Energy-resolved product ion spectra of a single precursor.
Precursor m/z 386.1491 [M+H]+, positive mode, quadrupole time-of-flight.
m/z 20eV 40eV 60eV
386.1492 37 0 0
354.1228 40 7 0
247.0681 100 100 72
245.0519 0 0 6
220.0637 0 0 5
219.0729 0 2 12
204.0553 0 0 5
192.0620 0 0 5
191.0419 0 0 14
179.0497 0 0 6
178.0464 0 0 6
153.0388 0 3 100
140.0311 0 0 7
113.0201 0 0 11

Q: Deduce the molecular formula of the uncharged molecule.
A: C18H19F4N3O2
Q: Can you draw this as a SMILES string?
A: Fc1ccc(-n2nc(C(=O)N(CCOC)CC(F)F)c3c2CCC3)cc1F
